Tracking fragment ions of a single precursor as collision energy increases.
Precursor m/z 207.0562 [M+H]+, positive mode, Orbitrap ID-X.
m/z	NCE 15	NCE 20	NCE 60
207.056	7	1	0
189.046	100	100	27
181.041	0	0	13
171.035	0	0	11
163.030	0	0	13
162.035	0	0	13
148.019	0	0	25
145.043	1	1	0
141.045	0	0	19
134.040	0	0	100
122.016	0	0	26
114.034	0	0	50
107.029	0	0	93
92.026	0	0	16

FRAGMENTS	189.046 C10H6FN2O+; 171.035 C10H4FN2+; 141.045 C9H5N2+; 122.016 C7H3FO+; 107.029 C7H4F+; 92.026 C6H4O+
FORMULA	C10H7FN2O2
NAME	2-fluoro-6-(1H-pyrazol-1-yl)benzoic acid
SMILES	O=C(O)c1c(F)cccc1-n1cccn1
